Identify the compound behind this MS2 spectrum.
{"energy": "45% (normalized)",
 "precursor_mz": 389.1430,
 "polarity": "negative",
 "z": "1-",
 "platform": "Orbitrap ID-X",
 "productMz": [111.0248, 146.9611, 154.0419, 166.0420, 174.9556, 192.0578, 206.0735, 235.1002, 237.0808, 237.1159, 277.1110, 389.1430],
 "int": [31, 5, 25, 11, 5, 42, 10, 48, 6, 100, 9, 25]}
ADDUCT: [M-H]-
NEUTRAL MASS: 390.1503
PRECURSOR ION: C19H19F2N4O3-
FORMULA: C19H20F2N4O3
GROUPS: amide; aniline nitrogen; benzene ring; pyrrolidine; pyrimidine; aryl fluoride
SMILES: Cc1nc(N2CC3CN(C(=O)COc4ccccc4F)CC3C2)[nH]c(=O)c1F
